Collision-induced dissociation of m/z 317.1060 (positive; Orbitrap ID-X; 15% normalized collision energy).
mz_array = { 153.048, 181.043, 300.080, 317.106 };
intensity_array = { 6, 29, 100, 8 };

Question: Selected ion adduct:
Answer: [M+H]+
Question: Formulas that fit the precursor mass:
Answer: C14H18ClFN2O3 (-0.9 ppm), C12H14F2N4O4 (+1.3 ppm), C15H16N4O2S (-2.1 ppm), C15H13F5N2 (-3.7 ppm); 27 CHNOPSFCl formulas within 5 ppm
Question: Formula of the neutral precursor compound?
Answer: C15H16N4O2S
Question: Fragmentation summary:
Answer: 300.080 C15H14N3O2S+; 181.043 C8H9N2OS+; 153.048 C7H9N2S+
Question: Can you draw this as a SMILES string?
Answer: N#Cc1c(NC(=O)CSc2nc(C)cc(C)n2)oc(C)c1C
Question: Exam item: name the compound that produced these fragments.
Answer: N-(3-cyano-4,5-dimethyl-2-furyl)-2-[(4,6-dimethyl-2-pyrimidinyl)sulfanyl]acetamide
